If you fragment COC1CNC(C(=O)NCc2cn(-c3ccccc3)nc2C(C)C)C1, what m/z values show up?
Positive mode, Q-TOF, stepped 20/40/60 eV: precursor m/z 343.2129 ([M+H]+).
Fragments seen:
BEGIN PEAKS
#1 100.0763/3 "C5H10NO+"
#2 117.0581/6
#3 128.0503/6 "C9H6N+"
#4 130.0657/4
#5 157.0826/9
#6 159.0920/4 "C10H11N2+"
#7 171.0923/4 "C11H11N2+"
#8 187.1235/2 "C12H15N2+"
#9 199.1236/100 "C13H15N2+"
END PEAKS
CCS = 197.7
